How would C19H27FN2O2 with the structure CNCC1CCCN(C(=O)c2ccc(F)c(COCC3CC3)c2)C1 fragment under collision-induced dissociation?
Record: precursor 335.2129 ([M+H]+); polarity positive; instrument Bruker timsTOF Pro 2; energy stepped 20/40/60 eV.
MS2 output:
s (above 30% of base peak) | 109.0458 [C7H6F+], 137.0407 [C8H6FO+], 207.0826 [C12H12FO2+], 335.2138 [C19H28FN2O2+]
m (5-30%) | 153.0356 [C8H6FO2+], 281.1667 [C15H22FN2O2+], 304.1721 [C18H23FNO2+]
w (below 5%) | 83.0303
CCS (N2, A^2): 188.0
